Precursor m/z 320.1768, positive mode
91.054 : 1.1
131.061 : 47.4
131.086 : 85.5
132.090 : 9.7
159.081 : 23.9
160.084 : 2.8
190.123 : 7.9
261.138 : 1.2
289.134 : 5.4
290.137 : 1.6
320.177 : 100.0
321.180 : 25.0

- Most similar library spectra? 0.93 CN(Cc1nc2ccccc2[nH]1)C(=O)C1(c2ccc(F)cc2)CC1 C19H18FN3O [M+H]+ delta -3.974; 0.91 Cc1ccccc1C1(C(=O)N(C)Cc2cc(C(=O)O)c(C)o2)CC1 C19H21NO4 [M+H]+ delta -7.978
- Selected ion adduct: [M+H]+
- Best-fit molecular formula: C20H21N3O
- Any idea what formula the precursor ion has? C20H22N3O+
- Label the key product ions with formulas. 289.134 C19H17N2O+, 190.123 C12H16NO+, 159.081 C11H11O+, 131.086 C10H11+, 131.061 C8H7N2+
- Losses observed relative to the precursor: CH5N (methylamine) to 289.134
- Connectivity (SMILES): Cc1cccc(C2(C(=O)N(C)Cc3nc4ccccc4[nH]3)CC2)c1
- Instrument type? Bruker timsTOF Pro 2
- CE: 20 eV
- Collision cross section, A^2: 181.3
